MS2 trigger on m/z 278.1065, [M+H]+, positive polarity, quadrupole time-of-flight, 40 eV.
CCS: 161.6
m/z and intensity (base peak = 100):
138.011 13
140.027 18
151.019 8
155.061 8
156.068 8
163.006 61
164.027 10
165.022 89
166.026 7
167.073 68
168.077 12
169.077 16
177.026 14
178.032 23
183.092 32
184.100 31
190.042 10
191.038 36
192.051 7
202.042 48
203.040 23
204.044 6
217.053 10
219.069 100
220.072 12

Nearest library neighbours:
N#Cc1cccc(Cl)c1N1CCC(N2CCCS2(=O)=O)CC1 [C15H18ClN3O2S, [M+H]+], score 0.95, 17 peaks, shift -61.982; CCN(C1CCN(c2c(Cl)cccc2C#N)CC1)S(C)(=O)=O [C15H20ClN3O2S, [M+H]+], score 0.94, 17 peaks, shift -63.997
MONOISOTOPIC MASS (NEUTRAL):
277.0982
Which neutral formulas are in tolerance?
C6H18Cl2FN7 (+2.7 ppm), C14H16ClN3O (+3.7 ppm), C12H20FNOS2 (+7.9 ppm), C11H20ClN3OS (-8.4 ppm); 25 CHNOPSFCl formulas within 10 ppm
Candidate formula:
C14H16ClN3O
Assign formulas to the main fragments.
219.069 C12H12ClN2+, 167.073 C12H9N+, 165.022 C8H6ClN2+
What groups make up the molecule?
amide, aniline nitrogen, nitrile, benzene ring, piperidine, aryl chloride
What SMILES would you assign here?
c1(N2CCC(NC(C)=O)CC2)ccc(Cl)cc1C#N
Compound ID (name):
N-[1-(4-chloro-2-cyanophenyl)piperidin-4-yl]acetamide
